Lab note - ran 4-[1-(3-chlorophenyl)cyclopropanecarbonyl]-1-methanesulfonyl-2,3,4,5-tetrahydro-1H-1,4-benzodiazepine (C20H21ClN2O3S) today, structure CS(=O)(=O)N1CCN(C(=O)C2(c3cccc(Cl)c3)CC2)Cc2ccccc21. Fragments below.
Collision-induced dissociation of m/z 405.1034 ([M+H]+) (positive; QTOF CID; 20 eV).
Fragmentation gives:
ProductMz | Int. % | label
:-: | :-: | :-:
405.104 | 100 | C20H22ClN2O3S+
326.118 | 12 | 
227.086 | 4 | 
225.070 | 10 | 
222.068 | 3 | C12H13ClNO+
179.026 | 78 | C10H8ClO+
151.031 | 82 | C9H8Cl+
116.062 | 2 | C9H8+
115.055 | 3 | C9H7+
